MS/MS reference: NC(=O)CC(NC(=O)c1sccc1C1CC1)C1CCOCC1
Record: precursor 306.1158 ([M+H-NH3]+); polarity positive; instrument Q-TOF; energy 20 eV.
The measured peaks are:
{(306.116 24) C16H20NO3S+,(264.105 32) C14H18NO2S+,(168.049 14) C8H10NOS+,(151.022 100) C8H7OS+,(139.076 3) C8H11O2+,(123.027 24) C7H7S+,(93.070 4) C7H9+}
Ion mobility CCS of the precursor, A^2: 167.1
